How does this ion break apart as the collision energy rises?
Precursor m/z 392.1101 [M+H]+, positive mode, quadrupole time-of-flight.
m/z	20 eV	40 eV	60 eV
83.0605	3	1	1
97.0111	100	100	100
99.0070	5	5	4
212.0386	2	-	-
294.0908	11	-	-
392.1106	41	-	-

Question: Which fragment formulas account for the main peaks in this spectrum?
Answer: 294.0908 C13H16N3O3S+, 97.0111 C5H5S+
Question: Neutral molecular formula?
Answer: C18H21N3O3S2
Question: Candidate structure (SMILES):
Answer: O=C1NCCc2ccc(S(=O)(=O)N3CCN(Cc4cccs4)CC3)cc21
